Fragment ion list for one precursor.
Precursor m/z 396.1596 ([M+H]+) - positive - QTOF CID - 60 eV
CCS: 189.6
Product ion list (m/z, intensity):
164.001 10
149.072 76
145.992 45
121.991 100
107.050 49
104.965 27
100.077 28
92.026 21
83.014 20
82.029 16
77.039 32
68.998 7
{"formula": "C18H25N3O5S", "smiles": "o1nc(-c2cccc(OC)c2)nc1CS(=O)(=O)CC(=O)N(C(C)C)C(C)C", "name": "2-{[3-(3-methoxyphenyl)-1,2,4-oxadiazol-5-yl]methanesulfonyl}-N,N-bis(propan-2-yl)acetamide"}
